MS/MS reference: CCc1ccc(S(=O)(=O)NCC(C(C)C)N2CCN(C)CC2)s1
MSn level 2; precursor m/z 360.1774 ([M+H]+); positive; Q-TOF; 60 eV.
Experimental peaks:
67.0548 12 C5H7+
70.0656 17 C4H8N+
77.0388 33
78.0465 15 C6H6+
98.0840 8 C5H10N2+
99.0267 100 C5H7S+
99.0918 8 C5H11N2+
101.0223 5
101.1078 28 C5H13N2+
111.0266 14 C6H7S+
127.0218 36
174.9886 42 C6H7O2S2+
